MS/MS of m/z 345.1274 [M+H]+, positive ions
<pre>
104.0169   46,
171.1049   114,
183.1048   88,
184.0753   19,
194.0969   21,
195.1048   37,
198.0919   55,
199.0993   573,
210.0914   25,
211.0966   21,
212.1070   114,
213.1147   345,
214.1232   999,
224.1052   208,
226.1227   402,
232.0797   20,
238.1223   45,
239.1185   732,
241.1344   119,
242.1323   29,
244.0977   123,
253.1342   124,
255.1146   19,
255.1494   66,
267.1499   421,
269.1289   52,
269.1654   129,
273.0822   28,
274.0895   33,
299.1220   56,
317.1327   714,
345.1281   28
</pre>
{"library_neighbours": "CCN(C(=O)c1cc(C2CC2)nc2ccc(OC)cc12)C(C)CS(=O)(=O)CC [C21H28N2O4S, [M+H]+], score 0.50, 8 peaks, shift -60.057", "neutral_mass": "344.1195", "formula": "C18H20N2O3S", "smiles": "N1(C(=O)c2cc(C3CC3)nc3ccc(OC)cc23)CC[S+]([O-])CC1", "instrument": "Bruker timsTOF Pro 2", "collision_energy": "40 eV", "ccs": "181.0"}
